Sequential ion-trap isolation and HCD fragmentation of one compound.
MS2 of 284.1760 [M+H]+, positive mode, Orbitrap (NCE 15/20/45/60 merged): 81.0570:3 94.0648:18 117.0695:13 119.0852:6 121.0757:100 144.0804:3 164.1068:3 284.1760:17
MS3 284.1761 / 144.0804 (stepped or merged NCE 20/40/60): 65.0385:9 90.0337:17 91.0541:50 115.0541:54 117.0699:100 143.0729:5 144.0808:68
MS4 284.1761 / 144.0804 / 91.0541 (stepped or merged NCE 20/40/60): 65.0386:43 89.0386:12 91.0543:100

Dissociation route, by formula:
C17H22N3O+, minus C7H12N2O gives C10H10N+, minus C3H3N gives C7H7+
1. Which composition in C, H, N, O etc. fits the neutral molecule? C17H21N3O
2. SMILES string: CCc1cccc(CC(=O)NC2CCCc3cn[nH]c32)c1
